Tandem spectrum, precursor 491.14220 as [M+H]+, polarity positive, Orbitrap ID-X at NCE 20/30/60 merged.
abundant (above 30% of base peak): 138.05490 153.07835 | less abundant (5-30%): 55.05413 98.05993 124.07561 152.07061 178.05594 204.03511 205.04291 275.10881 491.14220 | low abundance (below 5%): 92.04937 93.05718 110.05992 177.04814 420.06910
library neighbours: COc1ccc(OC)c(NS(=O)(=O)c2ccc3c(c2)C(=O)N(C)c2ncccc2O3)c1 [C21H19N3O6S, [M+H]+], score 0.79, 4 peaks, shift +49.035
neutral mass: 490.1345
formula: C22H26N4O5S2
fragments: 205.04291 C10H9N2OS+; 178.05594 C9H10N2S+; 153.07835 C8H11NO2+; 152.07061 C8H10NO2+; 138.05490 C7H8NO2+; 124.07561 C7H10NO+; 98.05993 C5H8NO+; 55.05413 C4H7+
class: Benzene and substituted derivatives / Sulfanilides
smiles: COc1ccc(NS(=O)(=O)c2cc(-c3nc(C)c(C(=O)N4CCCC4)s3)n(C)c2)c(OC)c1
